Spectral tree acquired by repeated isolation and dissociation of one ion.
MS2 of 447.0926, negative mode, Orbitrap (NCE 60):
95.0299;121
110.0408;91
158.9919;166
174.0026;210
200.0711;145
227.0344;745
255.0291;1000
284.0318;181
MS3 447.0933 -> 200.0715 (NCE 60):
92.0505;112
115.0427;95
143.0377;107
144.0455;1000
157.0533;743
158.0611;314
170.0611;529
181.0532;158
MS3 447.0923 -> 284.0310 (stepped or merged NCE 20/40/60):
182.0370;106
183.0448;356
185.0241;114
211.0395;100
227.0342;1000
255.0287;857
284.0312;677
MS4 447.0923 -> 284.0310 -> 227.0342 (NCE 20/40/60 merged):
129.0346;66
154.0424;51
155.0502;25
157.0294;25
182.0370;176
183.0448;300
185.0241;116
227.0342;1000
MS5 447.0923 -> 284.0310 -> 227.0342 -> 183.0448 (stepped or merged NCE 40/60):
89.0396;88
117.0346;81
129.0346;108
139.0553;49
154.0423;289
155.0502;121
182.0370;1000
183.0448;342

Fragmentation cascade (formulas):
C21H19O11- -(C6H11O5)-> C15H8O6-
How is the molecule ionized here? [M-H]-
Which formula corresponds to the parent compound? C21H20O11
Predicted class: Flavonoids / Flavonoid glycosides
Translate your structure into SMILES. O=c1c(OC2OC(CO)C(O)C(O)C2O)c(-c2ccc(O)cc2)oc2cc(O)cc(O)c12
Best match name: Astragalin
